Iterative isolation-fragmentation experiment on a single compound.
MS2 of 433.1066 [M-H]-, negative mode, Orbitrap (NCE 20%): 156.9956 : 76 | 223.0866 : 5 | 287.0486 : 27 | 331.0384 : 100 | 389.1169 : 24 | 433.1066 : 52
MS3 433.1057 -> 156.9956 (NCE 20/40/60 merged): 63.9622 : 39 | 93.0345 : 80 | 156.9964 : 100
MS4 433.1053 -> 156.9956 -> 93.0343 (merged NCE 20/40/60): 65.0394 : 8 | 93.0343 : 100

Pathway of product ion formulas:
C20H21N2O7S- -(C14H16N2O4)-> C6H5O3S- -(O2S)-> C6H5O-
{"formula": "C20H22N2O7S", "class": "Benzenoids > Benzene and substituted derivatives > Benzoic acids and derivatives", "smiles": "CC(C)(C)C(=O)Oc1ccc(S(=O)(=O)Nc2ccccc2C(=O)NCC(=O)O)cc1", "name": "Sivelestat"}
